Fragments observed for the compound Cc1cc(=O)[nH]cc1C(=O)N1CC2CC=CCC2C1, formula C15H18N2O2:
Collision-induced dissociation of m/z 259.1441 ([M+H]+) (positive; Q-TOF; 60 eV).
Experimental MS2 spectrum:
m/z|Intensity|Ion
65.038|12|C5H5+
67.055|5|C5H7+
68.049|12|C4H6N+
77.039|27|C6H5+
79.054|24|C6H7+
80.050|80|C5H6N+
81.033|6|C5H5O+
81.070|5|C6H9+
82.065|6|C5H8N+
90.034|8|C6H4N+
91.054|21|C7H7+
92.050|8|C6H6N+
95.086|14|C7H11+
108.045|100|C6H6NO+
118.029|7|C7H4NO+
136.039|47|C7H6NO2+
